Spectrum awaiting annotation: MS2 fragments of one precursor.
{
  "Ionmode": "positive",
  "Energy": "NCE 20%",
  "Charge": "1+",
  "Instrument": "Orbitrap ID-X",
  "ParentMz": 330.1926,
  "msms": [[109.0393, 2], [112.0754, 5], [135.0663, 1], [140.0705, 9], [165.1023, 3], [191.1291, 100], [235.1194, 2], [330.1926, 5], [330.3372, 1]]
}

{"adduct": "[M+H]+", "formula": "C17H23N5O2", "smiles": "CNC(=O)C1(c2nc(-c3ccc(NC(C)(C)C)cn3)no2)CCC1"}
